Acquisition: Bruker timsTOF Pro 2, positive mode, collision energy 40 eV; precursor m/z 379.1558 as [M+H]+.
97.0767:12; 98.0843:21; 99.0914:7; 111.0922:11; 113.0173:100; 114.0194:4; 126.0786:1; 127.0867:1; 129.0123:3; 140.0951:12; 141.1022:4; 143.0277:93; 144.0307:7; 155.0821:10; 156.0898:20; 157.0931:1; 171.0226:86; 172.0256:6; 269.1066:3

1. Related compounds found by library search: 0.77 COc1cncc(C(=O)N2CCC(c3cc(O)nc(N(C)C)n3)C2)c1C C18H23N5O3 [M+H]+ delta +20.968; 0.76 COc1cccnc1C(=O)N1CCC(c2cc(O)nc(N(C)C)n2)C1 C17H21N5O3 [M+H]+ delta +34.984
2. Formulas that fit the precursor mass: C16H28ClN2O4P (+2.6 ppm), C16H22N6O3S (+2.9 ppm), C22H28Cl2O (-8.5 ppm); 112 CHNOPSFCl formulas within 10 ppm
3. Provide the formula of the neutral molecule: C16H22N6O3S
4. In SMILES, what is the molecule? Cc1nnc(COCC(=O)N2CCN(C)C(c3nc(C4CC4)no3)C2)s1
